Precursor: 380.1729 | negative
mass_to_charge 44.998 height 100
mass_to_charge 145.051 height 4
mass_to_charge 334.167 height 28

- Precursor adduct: [M+HCOO]-
- Mass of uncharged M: 335.1746
- Formula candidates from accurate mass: C19H21N5O (+0.3 ppm), C11H22F5N5O (+0.7 ppm), C16H30FNOS2 (-1.8 ppm), C18H25NO5 (+4.2 ppm), C17H26N3O2P (-4.7 ppm); 14 CHNOPSFCl formulas within 5 ppm
- Candidate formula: C19H21N5O
- Major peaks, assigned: 334.167 C19H20N5O-; 145.051 C7H5N4-
- Please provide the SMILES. CCC(C(=O)NCCn1ccc(-c2cnccn2)n1)c1ccccc1
- Instrument: Orbitrap ID-X
- Energy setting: NCE 15%
